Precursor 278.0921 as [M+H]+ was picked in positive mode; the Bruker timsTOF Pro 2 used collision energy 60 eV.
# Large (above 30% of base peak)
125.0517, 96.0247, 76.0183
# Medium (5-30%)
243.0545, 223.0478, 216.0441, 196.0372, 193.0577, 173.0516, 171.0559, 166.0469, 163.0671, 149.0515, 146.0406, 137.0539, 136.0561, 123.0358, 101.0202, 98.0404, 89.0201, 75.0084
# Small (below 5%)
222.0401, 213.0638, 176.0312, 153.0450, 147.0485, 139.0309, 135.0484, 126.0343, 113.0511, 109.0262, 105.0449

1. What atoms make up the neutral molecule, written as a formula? C11H11F4N3O
2. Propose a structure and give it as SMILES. NC(=O)C1CN(c2ncccc2F)CC1C(F)(F)F
